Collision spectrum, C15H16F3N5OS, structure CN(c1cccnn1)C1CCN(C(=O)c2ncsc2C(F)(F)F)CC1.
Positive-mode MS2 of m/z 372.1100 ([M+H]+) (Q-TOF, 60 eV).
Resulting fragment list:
| m/z | rel. int. | ion |
|---|---|---|
| 197.984 | 3 | C8H2F2NOS+ |
| 179.973 | 100 | C5HF3NOS+ |
| 151.978 | 42 | C4HF3NS+ |
| 124.967 | 7 |  |
| 110.069 | 10 |  |
Ion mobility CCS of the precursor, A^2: 176.6
